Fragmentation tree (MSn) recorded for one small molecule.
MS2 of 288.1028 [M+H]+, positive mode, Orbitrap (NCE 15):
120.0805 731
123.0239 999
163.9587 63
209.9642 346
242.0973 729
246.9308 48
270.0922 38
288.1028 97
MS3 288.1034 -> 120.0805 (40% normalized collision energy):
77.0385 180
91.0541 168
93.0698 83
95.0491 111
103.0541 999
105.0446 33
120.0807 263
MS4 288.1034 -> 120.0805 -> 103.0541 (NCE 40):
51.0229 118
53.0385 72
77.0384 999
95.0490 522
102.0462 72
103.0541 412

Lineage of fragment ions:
C16H15FNO3+ -(C8H5FO3)-> C8H10N+ -(H3N)-> C8H7+
What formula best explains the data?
C16H14FNO3
Elucidated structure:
O=C(NC(Cc1ccccc1)C(=O)O)c1ccc(F)cc1
